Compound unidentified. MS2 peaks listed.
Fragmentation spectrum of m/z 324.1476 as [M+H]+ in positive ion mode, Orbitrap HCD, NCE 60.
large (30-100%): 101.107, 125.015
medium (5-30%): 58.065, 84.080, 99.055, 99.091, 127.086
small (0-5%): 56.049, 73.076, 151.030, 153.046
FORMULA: C16H22ClN3O2
GROUPS: amide, urea, benzene ring, aryl chloride
SMILES: CC(Cc1cccc(Cl)c1)C(=O)N1CCCN(C(N)=O)CC1
